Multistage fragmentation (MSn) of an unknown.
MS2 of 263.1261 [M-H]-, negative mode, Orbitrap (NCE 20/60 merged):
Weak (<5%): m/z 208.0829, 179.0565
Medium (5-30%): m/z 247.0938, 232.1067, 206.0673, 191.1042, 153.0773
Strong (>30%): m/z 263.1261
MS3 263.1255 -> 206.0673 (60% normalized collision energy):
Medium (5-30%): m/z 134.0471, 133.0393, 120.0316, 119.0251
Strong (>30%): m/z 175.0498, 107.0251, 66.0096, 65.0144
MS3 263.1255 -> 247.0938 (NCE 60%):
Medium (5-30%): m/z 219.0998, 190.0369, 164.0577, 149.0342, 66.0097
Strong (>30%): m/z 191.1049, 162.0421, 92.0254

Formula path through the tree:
C11H15N6O2- -(C3H7N)-> C8H8N5O2-
C11H15N6O2- -(CH4)-> C10H11N6O2-
Formula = C11H16N6O2
Smiles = n1c(N2CCNCC2)[nH]n2c(=O)cc(COC)nc12
